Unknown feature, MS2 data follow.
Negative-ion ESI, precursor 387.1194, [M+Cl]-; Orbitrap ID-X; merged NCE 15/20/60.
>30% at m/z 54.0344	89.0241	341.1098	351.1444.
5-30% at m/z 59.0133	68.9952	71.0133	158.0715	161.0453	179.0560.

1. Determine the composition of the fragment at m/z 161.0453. C7H6F3N-
2. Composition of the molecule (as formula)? C17H19F3N4O
3. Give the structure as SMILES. Cn1nc(-c2cccnc2)cc1C(=O)NC1(C(F)(F)F)CCCCC1
